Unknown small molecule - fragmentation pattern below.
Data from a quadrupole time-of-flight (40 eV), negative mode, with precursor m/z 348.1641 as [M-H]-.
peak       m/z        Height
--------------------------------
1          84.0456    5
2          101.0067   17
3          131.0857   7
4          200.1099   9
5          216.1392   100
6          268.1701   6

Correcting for [M-H]-, the parent compound comes out at 348.1641 + 1.0073 = 349.1714 Da.
40 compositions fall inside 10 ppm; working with C19H27NO3S (+0.6 ppm; RDBE 7).
The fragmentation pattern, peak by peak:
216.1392 C14H18NO-, loss of C5H8O2S
131.0857 C10H11-, loss of C9H15NO3S
101.0067 C4H5OS-, loss of C15H21NO2
84.0456 C4H6NO-, loss of C15H20O2S
Answer: C19H27NO3S, CC(NC(=O)CS(=O)C1CCOCC1)c1ccc2c(c1)CCCC2
